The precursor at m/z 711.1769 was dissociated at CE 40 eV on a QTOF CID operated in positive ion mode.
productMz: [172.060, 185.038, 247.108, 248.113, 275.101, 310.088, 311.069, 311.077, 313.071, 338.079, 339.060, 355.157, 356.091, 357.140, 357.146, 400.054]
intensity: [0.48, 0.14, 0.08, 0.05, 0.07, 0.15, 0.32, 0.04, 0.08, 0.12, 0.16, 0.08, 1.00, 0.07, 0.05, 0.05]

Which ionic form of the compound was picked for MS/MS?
[2M+H]+
Elemental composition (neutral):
C14H17N3O6S
Equivalents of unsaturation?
8
List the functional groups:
carboxylic acid; amide; lactam; sulfonamide; benzene ring
What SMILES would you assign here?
c1c(N2CC(C(=O)N(C)CC(=O)O)CC2=O)cccc1S(N)(=O)=O
Exam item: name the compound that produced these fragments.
2-{N-methyl-1-[5-oxo-1-(3-sulfamoylphenyl)pyrrolidin-3-yl]formamido}acetic acid
